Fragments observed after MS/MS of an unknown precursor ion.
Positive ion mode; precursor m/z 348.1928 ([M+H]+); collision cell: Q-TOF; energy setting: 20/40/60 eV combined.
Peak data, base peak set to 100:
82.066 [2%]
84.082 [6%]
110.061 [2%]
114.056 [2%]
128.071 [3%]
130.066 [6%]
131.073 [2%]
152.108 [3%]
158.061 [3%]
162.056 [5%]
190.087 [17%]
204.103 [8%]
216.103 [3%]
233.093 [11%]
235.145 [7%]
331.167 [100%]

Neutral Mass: 347.1845
Precursor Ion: C18H26N3O4+
Fragments: 331.167 C18H23N2O4+, 235.145 C13H19N2O2+, 233.093 C12H13N2O3+, 204.103 C12H14NO2+, 190.087 C11H12NO2+
Neutral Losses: H3N (ammonia) to 331.167
Diagnostic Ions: 84.082 = tetrahydropyridinium (piperidine type)
Formula: C18H25N3O4
Rdbe: 8
Groups: ester; amide; methoxy; aniline nitrogen; benzene ring; piperidine
Smiles: COC(=O)c1cccc(NC2CCN(C(=O)C(C)CC(N)=O)CC2)c1
